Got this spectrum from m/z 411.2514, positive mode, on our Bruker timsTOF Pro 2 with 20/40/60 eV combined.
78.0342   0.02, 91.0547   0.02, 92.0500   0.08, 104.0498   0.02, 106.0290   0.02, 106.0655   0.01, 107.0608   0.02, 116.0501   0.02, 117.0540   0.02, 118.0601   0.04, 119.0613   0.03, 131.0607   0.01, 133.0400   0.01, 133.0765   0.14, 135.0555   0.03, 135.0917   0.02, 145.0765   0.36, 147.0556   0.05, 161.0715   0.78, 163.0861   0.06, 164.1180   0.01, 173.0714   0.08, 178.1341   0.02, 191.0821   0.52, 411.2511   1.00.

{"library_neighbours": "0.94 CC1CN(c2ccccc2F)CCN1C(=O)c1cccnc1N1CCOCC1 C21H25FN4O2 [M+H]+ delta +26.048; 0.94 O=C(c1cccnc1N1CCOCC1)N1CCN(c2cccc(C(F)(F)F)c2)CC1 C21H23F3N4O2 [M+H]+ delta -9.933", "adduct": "[M+H]+", "neutral_mass": "410.2430", "formula": "C22H30N6O2", "precursor_ion": "C22H31N6O2+", "fragments": "191.0821 C10H11N2O2+, 173.0714 C10H9N2O+, 161.0715 C9H9N2O+, 145.0765 C9H9N2+, 133.0765 C8H9N2+", "name": "4-(3-{4-[6-methyl-2-(propan-2-yl)pyrimidin-4-yl]piperazine-1-carbonyl}pyridin-2-yl)morpholine", "smiles": "Cc1cc(N2CCN(C(=O)c3cccnc3N3CCOCC3)CC2)nc(C(C)C)n1"}
